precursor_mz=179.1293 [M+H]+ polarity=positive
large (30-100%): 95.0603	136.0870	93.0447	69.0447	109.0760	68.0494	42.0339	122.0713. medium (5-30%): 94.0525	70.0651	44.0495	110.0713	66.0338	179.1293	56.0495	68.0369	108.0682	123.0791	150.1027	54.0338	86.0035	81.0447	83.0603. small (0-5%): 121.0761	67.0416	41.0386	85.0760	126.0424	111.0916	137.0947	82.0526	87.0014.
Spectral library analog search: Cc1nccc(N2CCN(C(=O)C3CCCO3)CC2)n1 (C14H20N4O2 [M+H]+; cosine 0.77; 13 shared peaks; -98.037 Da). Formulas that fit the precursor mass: C9H14N4 (+1.0 ppm). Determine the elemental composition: C9H14N4. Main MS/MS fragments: 136.0870 C7H10N3+, 95.0603 C5H7N2+, 93.0447 C5H5N2+. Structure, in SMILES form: Cc1nccc(N2CCNCC2)n1. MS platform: Orbitrap ID-X. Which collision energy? 60% (normalized).
